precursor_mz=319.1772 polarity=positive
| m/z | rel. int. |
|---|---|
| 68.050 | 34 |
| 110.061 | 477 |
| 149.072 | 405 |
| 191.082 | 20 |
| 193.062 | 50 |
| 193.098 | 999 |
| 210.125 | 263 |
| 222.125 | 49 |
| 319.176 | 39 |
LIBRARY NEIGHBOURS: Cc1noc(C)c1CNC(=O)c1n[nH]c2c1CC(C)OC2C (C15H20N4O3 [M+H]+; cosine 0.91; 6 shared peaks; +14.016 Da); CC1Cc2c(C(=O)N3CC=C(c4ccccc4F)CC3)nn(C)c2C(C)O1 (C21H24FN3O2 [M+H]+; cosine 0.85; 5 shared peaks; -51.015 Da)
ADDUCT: [M+H]+
CANDIDATE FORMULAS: C16H22N4O3 (+2.3 ppm), C13H26ClF3N2O (+4.2 ppm), C16H22F4N2 (-6.2 ppm), C14H21F3N4O (+10.0 ppm); 24 CHNOPSFCl formulas within 10 ppm
FORMULA: C16H22N4O3
FRAGMENTS: 193.098 C10H13N2O2+, 149.072 C8H9N2O+, 110.061 C6H8NO+
SMILES: Cc1noc(C)c1CNC(=O)c1nn(C)c2c1CC(C)OC2C
INSTRUMENT: Bruker timsTOF Pro 2
COLLISION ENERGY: stepped 20/40/60 eV
CCS: 182.4
